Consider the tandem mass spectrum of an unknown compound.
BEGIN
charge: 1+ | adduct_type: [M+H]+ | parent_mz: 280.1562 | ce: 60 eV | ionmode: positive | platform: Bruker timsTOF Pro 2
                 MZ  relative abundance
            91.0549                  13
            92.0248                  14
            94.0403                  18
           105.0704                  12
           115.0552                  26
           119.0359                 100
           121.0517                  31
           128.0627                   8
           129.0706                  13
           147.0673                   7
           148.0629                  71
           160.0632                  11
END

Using [M+H]+, the arithmetic 280.1562 - 1.0073 gives 279.1489 Da for M.
14 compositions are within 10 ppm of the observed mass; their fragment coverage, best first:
C16H17N5 +1.9 ppm, 100%
C13H18FN5O -2.2 ppm, 100%
C15H22ClN3 -4.7 ppm, 32%
C15H21NO4 +6.7 ppm, 22%
Parsimony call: C16H17N5 (+1.9 ppm, RDBE 11) beats C13H18FN5O, which covers the fragments equally but needs more heteroatom kinds.
Explained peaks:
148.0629 C6H6N5+, loss of C10H12
129.0706 C10H9+, loss of C6H9N5
121.0517 C5H5N4+, loss of C11H13N
119.0359 C5H3N4+, loss of C11H15N
115.0552 C9H7+, loss of C7H11N5
Possible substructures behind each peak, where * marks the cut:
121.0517 *c1ncnc2nc[nH]c12
119.0359 *c1ncnc2nc[nH]c12
Taken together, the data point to Cc1ccccc1C1CCN(c2ncnc3nc[nH]c23)C1 (C16H17N5).
